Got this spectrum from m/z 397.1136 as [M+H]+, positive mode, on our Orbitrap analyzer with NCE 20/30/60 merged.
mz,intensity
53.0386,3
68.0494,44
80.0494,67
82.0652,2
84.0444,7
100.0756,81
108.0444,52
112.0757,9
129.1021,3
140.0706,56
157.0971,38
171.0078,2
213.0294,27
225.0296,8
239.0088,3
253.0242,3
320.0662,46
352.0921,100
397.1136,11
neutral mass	396.1068
formula	C17H18F2N4O3S
neutral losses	CH3NO (formamide (or NH3 + CO)) to 352.0921
smiles	COC1CC(C(N)=O)N(CC(=O)Nc2nc(-c3ccc(F)c(F)c3)cs2)C1
